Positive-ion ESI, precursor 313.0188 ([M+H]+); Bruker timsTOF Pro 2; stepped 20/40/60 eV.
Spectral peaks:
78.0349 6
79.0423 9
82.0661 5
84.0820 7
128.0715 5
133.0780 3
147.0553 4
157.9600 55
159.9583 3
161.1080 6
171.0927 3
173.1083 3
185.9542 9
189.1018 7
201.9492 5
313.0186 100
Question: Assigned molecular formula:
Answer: C12H13BrN2O3
Question: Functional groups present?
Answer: carboxylic acid; amide; pyridine; piperidine; aryl bromide
Question: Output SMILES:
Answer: O=C(O)C1CCCCN1C(=O)c1ccncc1Br
Question: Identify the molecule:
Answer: 1-(3-bromopyridine-4-carbonyl)piperidine-2-carboxylic acid
